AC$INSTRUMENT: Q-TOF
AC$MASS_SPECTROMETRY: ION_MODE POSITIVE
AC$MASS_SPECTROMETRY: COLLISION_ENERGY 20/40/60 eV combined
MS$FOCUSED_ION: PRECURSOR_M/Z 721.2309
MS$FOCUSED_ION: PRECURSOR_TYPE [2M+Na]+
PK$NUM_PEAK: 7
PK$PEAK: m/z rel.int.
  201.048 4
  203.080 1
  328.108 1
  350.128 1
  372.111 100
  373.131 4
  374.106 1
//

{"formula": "C15H19N5O3S", "smiles": "CCc1cccc(S(=O)(=O)Nc2[nH]nnc2C(=O)N2CCCC2)c1"}
